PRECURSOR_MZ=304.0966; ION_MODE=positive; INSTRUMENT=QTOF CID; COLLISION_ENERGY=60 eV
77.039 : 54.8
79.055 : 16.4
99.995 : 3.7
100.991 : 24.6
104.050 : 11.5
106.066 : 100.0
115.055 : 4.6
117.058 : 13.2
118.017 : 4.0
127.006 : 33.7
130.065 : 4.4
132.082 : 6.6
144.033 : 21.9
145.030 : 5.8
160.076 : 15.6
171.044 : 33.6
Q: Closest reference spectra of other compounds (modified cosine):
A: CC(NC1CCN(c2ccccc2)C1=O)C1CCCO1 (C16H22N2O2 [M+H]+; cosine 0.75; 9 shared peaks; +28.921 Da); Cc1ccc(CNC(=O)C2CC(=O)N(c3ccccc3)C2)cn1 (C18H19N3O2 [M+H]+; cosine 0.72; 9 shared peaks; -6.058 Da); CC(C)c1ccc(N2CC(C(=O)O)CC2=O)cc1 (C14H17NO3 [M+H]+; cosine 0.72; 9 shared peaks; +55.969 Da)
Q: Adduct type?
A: [M+H]+
Q: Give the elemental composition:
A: C14H14ClN5O
Q: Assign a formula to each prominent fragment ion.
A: 171.044 C6H8ClN4+; 106.066 C7H8N+; 77.039 C6H5+
Q: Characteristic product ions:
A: 77.039 = phenyl
Q: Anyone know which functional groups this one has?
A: lactam, benzene ring, pyrimidine, aryl chloride
Q: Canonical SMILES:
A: Nc1ncnc(NC2CCN(c3ccccc3)C2=O)c1Cl
